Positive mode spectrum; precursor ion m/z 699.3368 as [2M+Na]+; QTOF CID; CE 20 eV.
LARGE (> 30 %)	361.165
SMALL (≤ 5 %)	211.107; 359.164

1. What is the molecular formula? C19H22N4O2
